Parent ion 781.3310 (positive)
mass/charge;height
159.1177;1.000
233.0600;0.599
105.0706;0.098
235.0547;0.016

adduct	[2M+H]+
formula	C20H26N2O4S
precursor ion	C40H53N4O8S2+
fragments	159.1177 C12H15+, 105.0706 C8H9+
groups	amide; sulfonamide; benzene ring; furan
name	5-(dimethylsulfamoyl)-2-methyl-N-[1-(3-methylphenyl)cyclopentyl]furan-3-carboxamide
smiles	Cc1cccc(C2(NC(=O)c3cc(S(=O)(=O)N(C)C)oc3C)CCCC2)c1
instrument	Bruker timsTOF Pro 2
collision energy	60 eV
ccs	266.8
